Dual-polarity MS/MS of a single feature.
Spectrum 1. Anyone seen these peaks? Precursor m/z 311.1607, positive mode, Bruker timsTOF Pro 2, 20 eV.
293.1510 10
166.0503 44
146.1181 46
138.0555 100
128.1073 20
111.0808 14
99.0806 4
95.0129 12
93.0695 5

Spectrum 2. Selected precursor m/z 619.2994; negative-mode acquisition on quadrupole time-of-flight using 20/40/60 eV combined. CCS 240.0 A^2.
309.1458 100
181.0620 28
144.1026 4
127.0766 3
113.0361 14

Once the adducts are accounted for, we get 310.1534 from 311.1607 as [M+H]+; 310.1533 from 619.2994 as [2M-H]-.
- Elemental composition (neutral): C15H22N2O5
- Major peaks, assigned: from the [M+H]+ precursor, 166.0503 C8H8NO3+; 146.1181 C7H16NO2+; 138.0555 C7H8NO2+; 128.1073 C7H14NO+; 111.0808 C7H11O+
- Candidate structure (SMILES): CC(C)CC(CNC(=O)C(C)NC(=O)c1ccco1)C(=O)O
